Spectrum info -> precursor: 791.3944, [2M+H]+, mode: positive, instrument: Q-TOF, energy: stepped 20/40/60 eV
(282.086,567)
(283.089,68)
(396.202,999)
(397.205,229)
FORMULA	C19H24F3N5O
PRECURSOR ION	C38H49F6N10O2+
